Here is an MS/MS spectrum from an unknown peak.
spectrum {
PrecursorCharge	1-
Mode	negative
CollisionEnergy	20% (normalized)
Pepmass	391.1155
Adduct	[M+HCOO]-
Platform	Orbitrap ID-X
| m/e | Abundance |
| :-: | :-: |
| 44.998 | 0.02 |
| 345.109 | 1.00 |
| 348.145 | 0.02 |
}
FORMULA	C18H14N6O2
CLASS	Organoheterocyclic compounds / Pteridines and derivatives
NAME	6,7-Bis(3-hydroxyphenyl)pteridine-2,4-diamine
SMILES	Nc1nc(N)c2nc(-c3cccc(O)c3)c(-c3cccc(O)c3)nc2n1
